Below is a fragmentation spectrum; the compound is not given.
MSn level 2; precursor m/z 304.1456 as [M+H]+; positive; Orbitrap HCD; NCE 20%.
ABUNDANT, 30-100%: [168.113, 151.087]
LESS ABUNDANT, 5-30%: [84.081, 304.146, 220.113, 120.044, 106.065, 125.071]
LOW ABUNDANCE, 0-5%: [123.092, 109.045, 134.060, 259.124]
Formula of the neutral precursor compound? C16H18FN3O2. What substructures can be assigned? amide, aniline nitrogen, benzene ring, piperidine, aryl fluoride. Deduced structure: Nc1cc(C2CCN(C(=O)Cc3cccc(F)c3)CC2)no1. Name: 1-[4-(5-AMINO-1,2-OXAZOL-3-YL)PIPERIDIN-1-YL]-2-(3-FLUOROPHENYL)ETHAN-1-ONE.
